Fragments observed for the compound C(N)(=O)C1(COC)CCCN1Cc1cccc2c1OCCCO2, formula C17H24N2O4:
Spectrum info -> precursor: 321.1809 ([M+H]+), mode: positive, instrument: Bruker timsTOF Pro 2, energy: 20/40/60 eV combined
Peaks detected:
77.0388 10 C6H5+
79.0544 6 C6H7+
91.0543 4 C7H7+
105.0340 3 C7H5O+
107.0496 6 C7H7O+
114.0918 2 C6H12NO+
115.0549 3 C9H7+
117.0705 5 C9H9+
123.0445 4 C7H7O2+
135.0447 33 C8H7O2+
163.0762 100 C10H11O2+
276.1598 6 C16H22NO3+
321.1813 28 C17H25N2O4+
